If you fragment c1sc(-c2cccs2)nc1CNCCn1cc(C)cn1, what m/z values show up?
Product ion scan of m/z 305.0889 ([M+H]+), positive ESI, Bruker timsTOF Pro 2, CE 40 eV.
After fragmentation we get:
70.995:24 110.006:14[C5H4NS+] 152.983:7 179.994:100[C8H6NS2+] 181.990:11
Ion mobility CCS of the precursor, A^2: 171.2
